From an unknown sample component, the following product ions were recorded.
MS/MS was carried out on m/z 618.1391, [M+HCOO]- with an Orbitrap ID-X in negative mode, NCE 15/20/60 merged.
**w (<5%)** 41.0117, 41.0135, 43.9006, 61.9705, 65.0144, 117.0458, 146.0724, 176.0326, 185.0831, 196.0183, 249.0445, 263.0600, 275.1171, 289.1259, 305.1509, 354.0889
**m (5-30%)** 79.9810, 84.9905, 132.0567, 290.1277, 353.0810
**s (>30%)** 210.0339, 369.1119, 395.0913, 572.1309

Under [M+HCOO]-, neutral M equals 618.1391 - 44.9982 = 573.1409 Da.
formula_candidates=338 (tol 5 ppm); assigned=C25H22F3N7O4S; error=+0.5 ppm; rdbe=17
Formulas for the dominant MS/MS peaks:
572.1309 C25H21F3N7O4S-, loss of formic acid from the adduct (CH2O2)
132.0567 C7H6N3-, loss of C19H17F3N4O6S
84.9905 CF3O-, loss of C25H23N7O5S
79.9810 H2NO2S-, loss of C26H21F3N6O4
Fragmentation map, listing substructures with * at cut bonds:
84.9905 *OC(F)(F)F
79.9810 *S(N)(=O)=O
This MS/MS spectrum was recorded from CN(c1ccc(NC(=O)Nc2ccc(OC(F)(F)F)cc2)cc1)c1ccnc(Nc2cccc(S(N)(=O)=O)c2)n1, which has the formula C25H22F3N7O4S.
